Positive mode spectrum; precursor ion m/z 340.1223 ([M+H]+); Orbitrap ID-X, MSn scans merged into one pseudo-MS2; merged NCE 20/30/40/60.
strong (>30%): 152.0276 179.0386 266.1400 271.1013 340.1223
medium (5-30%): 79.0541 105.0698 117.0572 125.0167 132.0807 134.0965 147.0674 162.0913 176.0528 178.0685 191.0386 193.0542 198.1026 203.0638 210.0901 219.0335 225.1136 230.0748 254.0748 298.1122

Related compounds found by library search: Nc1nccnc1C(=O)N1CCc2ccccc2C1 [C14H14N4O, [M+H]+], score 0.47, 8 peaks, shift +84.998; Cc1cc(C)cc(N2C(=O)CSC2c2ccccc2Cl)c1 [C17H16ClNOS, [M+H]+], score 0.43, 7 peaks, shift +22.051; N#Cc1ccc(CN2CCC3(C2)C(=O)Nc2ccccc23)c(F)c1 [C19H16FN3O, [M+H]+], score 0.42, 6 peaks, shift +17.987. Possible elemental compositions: C16H19ClFN3O2 (+0.1 ppm), C17H17N5OS (-1.1 ppm), C11H22ClF4N3S (-2.6 ppm); 31 CHNOPSFCl formulas within 5 ppm. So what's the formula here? C17H17N5OS. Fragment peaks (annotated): 298.1122 C15H16N5S+; 193.0542 C8H9N4S+; 179.0386 C7H7N4S+; 178.0685 C10H12NS+; 176.0528 C10H10NS+; 134.0965 C9H12N+; 132.0807 C9H10N+; 105.0698 C8H9+. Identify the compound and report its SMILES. Cc1ccc(C)c(NC(=O)CSc2ncnc3nc(C)ncc23)c1.
